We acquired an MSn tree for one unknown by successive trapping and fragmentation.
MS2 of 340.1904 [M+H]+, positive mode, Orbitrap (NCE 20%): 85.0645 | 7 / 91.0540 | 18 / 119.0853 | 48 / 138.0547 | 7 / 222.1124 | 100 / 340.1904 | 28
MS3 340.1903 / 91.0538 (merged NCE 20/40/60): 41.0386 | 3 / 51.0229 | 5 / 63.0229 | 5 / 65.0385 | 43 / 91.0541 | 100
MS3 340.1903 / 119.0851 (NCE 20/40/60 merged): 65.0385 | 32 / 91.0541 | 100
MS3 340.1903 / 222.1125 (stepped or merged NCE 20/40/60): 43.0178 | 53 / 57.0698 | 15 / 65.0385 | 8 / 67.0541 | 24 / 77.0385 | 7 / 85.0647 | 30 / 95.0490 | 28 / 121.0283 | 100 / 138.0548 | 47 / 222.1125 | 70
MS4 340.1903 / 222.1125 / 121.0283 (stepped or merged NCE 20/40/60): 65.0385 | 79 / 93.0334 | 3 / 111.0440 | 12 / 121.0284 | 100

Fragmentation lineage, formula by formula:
C21H26NO3+, minus C14H19NO3 gives C7H7+
C21H26NO3+, minus C12H15NO3 gives C9H11+
C21H26NO3+, minus C9H10 gives C12H16NO3+, minus C5H11NO gives C7H5O2+
{"formula": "C21H25NO3", "smiles": "c1cccc(C(CC)NC(=O)c2ccc(OCC3CCCO3)cc2)c1"}
